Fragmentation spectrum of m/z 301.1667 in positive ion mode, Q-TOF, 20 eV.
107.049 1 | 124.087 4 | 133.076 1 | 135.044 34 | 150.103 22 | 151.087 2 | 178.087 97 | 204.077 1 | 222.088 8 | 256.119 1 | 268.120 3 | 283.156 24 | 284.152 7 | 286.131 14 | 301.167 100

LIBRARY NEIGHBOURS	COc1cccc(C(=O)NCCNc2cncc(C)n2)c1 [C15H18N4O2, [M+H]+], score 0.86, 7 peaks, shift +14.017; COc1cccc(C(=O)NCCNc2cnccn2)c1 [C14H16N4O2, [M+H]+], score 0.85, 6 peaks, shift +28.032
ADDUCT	[M+H]+
FORMULA	C16H20N4O2
FRAGMENTS	283.156 C16H19N4O+, 178.087 C10H12NO2+, 150.103 C8H12N3+, 135.044 C8H7O2+, 124.087 C6H10N3+
NAME	N-{2-[(3,6-dimethylpyrazin-2-yl)amino]ethyl}-3-methoxybenzamide
SMILES	COc1cccc(C(=O)NCCNc2nc(C)cnc2C)c1
